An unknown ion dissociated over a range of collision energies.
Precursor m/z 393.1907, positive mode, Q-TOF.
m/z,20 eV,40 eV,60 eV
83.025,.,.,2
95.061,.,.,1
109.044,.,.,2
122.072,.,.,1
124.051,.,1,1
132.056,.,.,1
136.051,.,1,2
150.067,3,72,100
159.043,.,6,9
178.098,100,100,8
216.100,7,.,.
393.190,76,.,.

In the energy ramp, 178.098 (C9H12N3O+) starts as the base peak and 150.067 (C7H8N3O+) ends as it.
1. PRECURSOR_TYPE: [M+H]+
2. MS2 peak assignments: 178.098 C9H12N3O+; 150.067 C7H8N3O+
3. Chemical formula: C20H23F3N4O
4. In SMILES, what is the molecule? Cn1nc(C2CCC2)cc1NC(=O)N(Cc1ccc(C(F)(F)F)cc1)C1CC1
